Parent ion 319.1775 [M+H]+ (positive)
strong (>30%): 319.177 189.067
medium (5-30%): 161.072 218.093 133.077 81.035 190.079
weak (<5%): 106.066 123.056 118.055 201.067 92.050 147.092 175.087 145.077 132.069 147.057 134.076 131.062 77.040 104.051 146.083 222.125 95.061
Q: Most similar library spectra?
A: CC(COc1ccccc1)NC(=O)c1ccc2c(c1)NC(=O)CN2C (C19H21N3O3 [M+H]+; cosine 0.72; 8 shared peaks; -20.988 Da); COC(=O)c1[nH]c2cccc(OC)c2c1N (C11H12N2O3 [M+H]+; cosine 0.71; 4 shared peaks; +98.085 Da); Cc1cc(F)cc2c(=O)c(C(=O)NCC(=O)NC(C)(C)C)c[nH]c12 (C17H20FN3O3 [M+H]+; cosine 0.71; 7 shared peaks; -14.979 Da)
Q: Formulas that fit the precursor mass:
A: C8H24ClFN8O2 (+2.3 ppm), C16H22N4O3 (+3.2 ppm), C10H23N8O2P (+6.5 ppm); 24 CHNOPSFCl formulas within 10 ppm
Q: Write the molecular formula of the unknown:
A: C16H22N4O3
Q: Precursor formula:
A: C16H23N4O3+
Q: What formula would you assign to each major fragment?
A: 218.093 C11H12N3O2+; 189.067 C10H9N2O2+; 161.072 C9H9N2O+
Q: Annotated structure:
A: COC1CCN(Cc2cn(C)nc2C(=O)NCc2ccoc2)C1
Q: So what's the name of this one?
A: N-[(furan-3-yl)methyl]-4-[(3-methoxypyrrolidin-1-yl)methyl]-1-methyl-1H-pyrazole-3-carboxamide
Q: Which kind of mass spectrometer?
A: Bruker timsTOF Pro 2
Q: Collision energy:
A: 20/40/60 eV combined
